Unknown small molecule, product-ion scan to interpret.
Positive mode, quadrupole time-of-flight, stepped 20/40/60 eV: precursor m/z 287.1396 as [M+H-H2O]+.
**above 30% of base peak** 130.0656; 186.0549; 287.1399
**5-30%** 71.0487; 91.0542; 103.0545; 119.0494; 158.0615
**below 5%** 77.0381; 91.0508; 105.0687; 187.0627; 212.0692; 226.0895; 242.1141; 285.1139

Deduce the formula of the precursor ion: C16H19N2O3+. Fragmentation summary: 186.0549 C11H8NO2+; 158.0615 C10H8NO+; 130.0656 C9H8N+; 91.0542 C7H7+; 71.0487 C4H7O+. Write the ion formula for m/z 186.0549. C11H8NO2+. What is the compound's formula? C16H20N2O4. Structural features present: amide, alcohol, methoxy, benzene ring. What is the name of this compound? N-(2-hydroxy-3-methoxypropyl)-N-methyl-5-(4-methylphenyl)-1,3-oxazole-4-carboxamide. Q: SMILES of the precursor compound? COCC(O)CN(C)C(=O)c1ncoc1-c1ccc(C)cc1.
